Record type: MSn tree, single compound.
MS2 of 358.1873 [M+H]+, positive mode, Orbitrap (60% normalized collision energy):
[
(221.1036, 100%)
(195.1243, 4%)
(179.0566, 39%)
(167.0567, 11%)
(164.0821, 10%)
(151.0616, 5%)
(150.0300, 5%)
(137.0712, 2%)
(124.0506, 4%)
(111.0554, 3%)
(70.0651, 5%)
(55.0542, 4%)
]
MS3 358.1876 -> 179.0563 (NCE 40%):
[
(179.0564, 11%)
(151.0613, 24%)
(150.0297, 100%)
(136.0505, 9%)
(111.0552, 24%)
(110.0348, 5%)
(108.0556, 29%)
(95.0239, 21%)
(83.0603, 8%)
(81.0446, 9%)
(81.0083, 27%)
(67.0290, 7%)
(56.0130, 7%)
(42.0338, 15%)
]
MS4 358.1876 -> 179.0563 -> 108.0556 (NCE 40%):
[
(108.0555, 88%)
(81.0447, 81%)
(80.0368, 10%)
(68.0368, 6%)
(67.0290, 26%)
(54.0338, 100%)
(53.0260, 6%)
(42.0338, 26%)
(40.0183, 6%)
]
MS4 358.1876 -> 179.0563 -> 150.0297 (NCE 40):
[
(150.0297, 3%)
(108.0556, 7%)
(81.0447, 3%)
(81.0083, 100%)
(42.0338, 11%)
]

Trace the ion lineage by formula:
C18H24N5O3+ -(C11H17NO)-> C7H7N4O2+ -(C2HNO2)-> C5H6N3+
C18H24N5O3+ -(C11H17NO)-> C7H7N4O2+ -(CH3N)-> C6H4N3O2+
formula	C18H23N5O3
smiles	c1(NC(=O)Nc2ccc(OC)cc2C)cnc(OC)nc1N1CCCC1
